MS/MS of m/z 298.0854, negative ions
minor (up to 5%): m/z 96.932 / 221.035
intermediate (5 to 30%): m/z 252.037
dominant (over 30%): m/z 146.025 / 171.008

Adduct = [M-H]-
Neutral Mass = 299.0924
Formula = C14H18ClNO4
Precursor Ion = C14H17ClNO4-
Smiles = OC1(CNC(=O)c2ccc(Cl)c(O)c2)CC(OCC)C1
Instrument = Bruker timsTOF Pro 2
Collision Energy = 40 eV
Ccs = 190.2
